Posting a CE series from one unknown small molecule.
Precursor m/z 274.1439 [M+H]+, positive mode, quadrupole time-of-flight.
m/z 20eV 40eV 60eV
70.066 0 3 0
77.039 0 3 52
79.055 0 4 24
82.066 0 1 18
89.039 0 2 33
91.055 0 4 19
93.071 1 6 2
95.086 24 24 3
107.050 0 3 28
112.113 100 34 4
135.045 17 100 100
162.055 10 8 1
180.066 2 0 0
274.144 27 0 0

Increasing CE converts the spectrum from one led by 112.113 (C7H14N+) to one led by 135.045 (C8H7O2+).
1. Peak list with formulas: 135.045 C8H7O2+, 112.113 C7H14N+, 107.050 C7H7O+, 95.086 C7H11+, 91.055 C7H7+, 89.039 C7H5+, 82.066 C5H8N+, 79.055 C6H7+
2. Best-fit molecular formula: C16H19NO3
3. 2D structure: O=C(Cc1cccc(C(=O)O)c1)NCC1(C2CC2)CC1
4. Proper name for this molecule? 3-{[({[1,1'-bi(cyclopropane)]-1-yl}methyl)carbamoyl]methyl}benzoic acid
